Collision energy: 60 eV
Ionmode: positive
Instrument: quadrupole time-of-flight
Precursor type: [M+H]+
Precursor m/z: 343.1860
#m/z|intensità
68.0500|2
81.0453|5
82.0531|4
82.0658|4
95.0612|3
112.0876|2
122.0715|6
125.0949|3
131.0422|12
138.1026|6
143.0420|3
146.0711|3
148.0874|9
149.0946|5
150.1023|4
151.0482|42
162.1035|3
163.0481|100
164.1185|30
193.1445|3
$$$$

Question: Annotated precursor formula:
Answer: C15H22F3N6+
Question: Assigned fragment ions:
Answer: 164.1185 C9H14N3+; 163.0481 C6H6F3N2+; 151.0482 C5H6F3N2+; 148.0874 C8H10N3+; 138.1026 C7H12N3+; 131.0422 C5H5F2N2+; 122.0715 C6H8N3+; 81.0453 C4H5N2+
Question: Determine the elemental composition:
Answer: C15H21F3N6
Question: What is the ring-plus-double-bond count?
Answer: 7
Question: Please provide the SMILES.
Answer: CC(C)c1nc2n(n1)CC(NCc1nccn1CC(F)(F)F)CC2
